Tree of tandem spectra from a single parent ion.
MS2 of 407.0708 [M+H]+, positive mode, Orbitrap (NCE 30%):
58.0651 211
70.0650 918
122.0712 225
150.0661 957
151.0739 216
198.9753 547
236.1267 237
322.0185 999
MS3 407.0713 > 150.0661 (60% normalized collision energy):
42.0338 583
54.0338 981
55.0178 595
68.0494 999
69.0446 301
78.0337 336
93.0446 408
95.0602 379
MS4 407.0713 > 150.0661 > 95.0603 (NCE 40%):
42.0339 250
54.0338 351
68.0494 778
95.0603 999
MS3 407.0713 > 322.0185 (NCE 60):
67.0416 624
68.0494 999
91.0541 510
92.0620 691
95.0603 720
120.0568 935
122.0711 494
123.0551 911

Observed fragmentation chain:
C17H20BrN4O3+ -(C10H12BrNO2)-> C7H8N3O+ -(C2HNO)-> C5H7N2+
C17H20BrN4O3+ -(C4H7NO)-> C13H13BrN3O2+
Formula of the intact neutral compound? C17H19BrN4O3. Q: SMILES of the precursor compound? c1(Br)ccc(OC(C)C(=O)Nc2cnn(CC(=O)NC3CC3)c2)cc1.
